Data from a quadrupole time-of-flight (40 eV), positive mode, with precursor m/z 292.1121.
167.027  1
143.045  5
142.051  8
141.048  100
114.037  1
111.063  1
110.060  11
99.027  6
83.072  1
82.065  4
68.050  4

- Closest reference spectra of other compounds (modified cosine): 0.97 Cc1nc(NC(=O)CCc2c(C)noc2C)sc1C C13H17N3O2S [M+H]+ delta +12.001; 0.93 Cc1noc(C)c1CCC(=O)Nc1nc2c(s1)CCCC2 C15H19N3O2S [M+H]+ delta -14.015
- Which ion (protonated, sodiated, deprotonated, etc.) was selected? [M+H]+
- Which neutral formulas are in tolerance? C14H17N3O2S (+2.3 ppm), C11H21ClF3NS (+4.4 ppm), C9H18ClN7S (+5.3 ppm); 35 CHNOPSFCl formulas within 10 ppm
- Assigned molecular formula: C14H17N3O2S
- Structure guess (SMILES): Cc1noc(C)c1CCC(=O)Nc1nc2c(s1)CCC2
- Identify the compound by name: N-{4H,5H,6H-cyclopenta[d][1,3]thiazol-2-yl}-3-(3,5-dimethyl-1,2-oxazol-4-yl)propanamide
